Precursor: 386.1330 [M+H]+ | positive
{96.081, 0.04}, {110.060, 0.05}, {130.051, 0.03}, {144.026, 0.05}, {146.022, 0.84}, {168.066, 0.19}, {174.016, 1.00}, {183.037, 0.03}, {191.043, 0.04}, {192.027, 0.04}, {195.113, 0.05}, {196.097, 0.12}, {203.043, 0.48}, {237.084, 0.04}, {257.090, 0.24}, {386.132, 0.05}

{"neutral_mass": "385.1249", "formula": "C17H18F3N3O4", "precursor_ion": "C17H19F3N3O4+", "smiles": "c1(C(=O)N2CCC(N3CC(C(=O)O)CC3=O)CC2)ncccc1C(F)(F)F", "instrument": "Bruker timsTOF Pro 2", "collision_energy": "40 eV", "ccs": "179.1"}
